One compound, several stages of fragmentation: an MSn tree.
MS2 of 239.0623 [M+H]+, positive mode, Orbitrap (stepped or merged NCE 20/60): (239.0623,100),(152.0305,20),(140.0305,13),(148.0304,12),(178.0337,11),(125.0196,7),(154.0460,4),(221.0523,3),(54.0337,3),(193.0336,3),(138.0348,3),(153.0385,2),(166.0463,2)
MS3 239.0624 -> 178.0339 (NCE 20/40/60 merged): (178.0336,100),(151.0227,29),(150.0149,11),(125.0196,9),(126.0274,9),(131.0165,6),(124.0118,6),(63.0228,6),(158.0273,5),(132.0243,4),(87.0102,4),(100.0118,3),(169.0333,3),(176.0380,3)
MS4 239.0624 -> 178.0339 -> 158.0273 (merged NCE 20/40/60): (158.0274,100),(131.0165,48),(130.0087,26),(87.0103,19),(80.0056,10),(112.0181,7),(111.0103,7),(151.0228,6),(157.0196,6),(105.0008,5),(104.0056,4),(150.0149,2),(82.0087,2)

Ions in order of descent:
C11H9F2N2O2+ -(C2H5O2)-> C9H4F2N2+ -(FH)-> C9H3FN2+
1. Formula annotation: C11H8F2N2O2
2. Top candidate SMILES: Cc1cc(C(=O)O)nn1-c1c(F)cccc1F
